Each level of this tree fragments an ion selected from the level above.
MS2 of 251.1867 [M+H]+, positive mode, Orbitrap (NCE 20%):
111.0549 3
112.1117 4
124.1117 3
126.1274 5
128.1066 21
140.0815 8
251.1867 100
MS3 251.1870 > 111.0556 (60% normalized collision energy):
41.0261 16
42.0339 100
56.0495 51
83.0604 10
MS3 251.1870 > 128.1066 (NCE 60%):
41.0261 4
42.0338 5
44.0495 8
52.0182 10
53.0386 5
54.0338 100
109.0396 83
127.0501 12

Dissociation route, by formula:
C13H23N4O+ -(C8H16N2)-> C5H7N2O+
C13H23N4O+ -(C6H9N3)-> C7H14NO+
Q: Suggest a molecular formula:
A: C13H22N4O
Q: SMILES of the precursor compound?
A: CCN1CCCC(CNC(=O)c2ccn(C)n2)C1
